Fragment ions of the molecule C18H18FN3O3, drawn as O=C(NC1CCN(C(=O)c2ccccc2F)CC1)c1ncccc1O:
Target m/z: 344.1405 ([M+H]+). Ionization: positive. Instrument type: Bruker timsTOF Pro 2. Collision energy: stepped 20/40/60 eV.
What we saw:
x = { 75.0238, 95.0298, 123.0249, 206.0983, 344.1412 };
rel = { 3, 18, 100, 16, 45 };
assignment = ["", "C6H4F+", "C7H4FO+", "C12H13FNO+", "C18H19FN3O3+"]
